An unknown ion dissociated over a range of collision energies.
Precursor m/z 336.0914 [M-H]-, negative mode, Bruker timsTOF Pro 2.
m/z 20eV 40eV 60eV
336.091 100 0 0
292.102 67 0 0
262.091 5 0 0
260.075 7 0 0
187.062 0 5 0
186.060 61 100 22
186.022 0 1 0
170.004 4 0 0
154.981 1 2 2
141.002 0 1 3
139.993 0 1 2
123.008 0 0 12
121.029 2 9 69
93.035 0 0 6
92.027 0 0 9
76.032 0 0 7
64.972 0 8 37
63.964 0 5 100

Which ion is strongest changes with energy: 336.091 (C16H18NO5S-) at the low end, 63.964 (O2S-) at the high end.
1. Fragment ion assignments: 292.102 C15H18NO3S-, 186.060 C8H12NO2S-, 121.029 C7H5O2-, 64.972 HO2S-, 63.964 O2S-
2. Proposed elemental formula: C16H19NO5S
3. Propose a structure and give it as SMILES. O=S(=O)(c1cc(C(=O)O)ccc1OC)N1CC2CC=CCC2C1
4. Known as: 3-[(3aR,7aS)-2,3,3a,4,7,7a-hexahydro-1H-isoindole-2-sulfonyl]-4-methoxybenzoic acid
